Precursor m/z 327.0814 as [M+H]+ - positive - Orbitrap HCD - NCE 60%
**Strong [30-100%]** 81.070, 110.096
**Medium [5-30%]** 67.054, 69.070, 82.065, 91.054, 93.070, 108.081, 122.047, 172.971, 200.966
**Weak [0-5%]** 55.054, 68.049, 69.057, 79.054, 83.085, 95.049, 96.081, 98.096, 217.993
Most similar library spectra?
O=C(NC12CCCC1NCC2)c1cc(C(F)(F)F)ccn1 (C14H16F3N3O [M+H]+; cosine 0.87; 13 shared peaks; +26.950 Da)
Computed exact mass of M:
326.0742
MolecularFormula:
C13H19BrN4O
Resolved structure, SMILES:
Cn1ncc(Br)c1CC(=O)NC12CCCC1NCC2
